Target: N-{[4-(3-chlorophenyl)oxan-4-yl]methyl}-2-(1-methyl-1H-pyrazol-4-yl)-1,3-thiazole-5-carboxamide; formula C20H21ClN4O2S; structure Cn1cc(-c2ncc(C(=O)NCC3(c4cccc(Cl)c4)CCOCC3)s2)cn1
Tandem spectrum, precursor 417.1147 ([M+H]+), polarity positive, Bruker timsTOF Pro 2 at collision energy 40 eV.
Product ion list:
- high (over 30%): 192.0232 [C8H6N3OS+]	166.0438 [C7H8N3S+]	165.0359	417.1148 [C20H22ClN4O2S+]	164.0282 [C7H6N3S+]
- mid (5 to 30%): 125.0171 [C5H5N2S+]	167.0419	139.0331
